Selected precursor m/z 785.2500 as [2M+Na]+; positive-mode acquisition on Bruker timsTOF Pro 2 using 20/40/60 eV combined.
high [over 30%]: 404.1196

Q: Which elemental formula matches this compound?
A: C18H18F3N3O3
Q: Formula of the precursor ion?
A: C36H36F6N6NaO6+
